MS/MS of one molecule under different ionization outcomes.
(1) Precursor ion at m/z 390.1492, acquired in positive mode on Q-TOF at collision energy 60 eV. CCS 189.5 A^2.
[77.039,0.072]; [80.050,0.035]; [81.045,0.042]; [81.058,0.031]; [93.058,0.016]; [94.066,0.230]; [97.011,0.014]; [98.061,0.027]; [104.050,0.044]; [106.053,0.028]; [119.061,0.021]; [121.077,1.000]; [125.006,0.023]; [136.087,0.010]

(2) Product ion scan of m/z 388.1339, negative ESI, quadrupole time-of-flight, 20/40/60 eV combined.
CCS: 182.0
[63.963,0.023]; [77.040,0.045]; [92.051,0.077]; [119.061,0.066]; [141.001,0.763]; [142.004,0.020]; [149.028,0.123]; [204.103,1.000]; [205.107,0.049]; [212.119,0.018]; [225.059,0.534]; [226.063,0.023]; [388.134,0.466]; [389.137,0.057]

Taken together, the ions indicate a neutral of 389.1419 from 390.1492 as [M+H]+; 389.1412 from 388.1339 as [M-H]-.
So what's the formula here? C19H23N3O4S. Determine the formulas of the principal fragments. from the [M-H]- precursor, 225.059 C11H13O3S-; 149.028 C5H9O3S-; 141.001 C6H5O2S-; 119.061 C7H7N2-; 92.051 C6H6N-. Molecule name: 4-(benzenesulfonyl)-N-(4,5,6,7-tetrahydro-1H-indazol-7-yl)oxane-4-carboxamide. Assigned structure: O=C(NC1CCCc2cn[nH]c21)C1(S(=O)(=O)c2ccccc2)CCOCC1.
